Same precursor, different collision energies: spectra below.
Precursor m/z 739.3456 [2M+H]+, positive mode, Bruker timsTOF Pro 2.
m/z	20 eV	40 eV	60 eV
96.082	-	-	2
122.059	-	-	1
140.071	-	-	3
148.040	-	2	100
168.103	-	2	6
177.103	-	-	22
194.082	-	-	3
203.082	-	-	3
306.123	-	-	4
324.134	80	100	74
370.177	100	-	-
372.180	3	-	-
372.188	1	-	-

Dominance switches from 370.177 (C20H24N3O4+) to 148.040 (C8H6NO2+) across the collision energy range.
Determine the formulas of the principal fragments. 370.177 C20H24N3O4+, 324.134 C18H18N3O3+, 177.103 C10H13N2O+, 148.040 C8H6NO2+. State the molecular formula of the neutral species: C20H23N3O4. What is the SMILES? CCOC(=O)c1c(C)[nH]c(C(=O)Nc2cccc(N3CCCC3=O)c2)c1C.
